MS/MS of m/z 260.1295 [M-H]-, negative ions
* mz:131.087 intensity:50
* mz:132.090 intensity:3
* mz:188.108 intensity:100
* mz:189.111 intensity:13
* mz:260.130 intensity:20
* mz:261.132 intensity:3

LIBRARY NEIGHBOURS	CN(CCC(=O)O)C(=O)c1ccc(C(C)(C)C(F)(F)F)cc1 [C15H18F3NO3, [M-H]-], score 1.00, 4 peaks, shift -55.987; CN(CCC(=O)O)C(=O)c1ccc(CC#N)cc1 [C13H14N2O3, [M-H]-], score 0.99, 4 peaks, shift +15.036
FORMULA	C15H19NO3
FRAGMENTS	188.108 C12H14NO-, 131.087 C10H11-
SMILES	c1ccc(C2(C(=O)N(C)CCC(=O)O)CC2)c(C)c1
INSTRUMENT	Bruker timsTOF Pro 2
COLLISION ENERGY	20/40 eV combined
CCS	166.5
